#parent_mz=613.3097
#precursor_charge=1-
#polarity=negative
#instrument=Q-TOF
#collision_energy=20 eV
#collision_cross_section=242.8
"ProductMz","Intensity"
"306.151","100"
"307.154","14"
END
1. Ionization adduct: [2M-H]-
2. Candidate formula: C17H22FNO3
3. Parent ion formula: C34H43F2N2O6-
4. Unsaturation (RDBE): 7
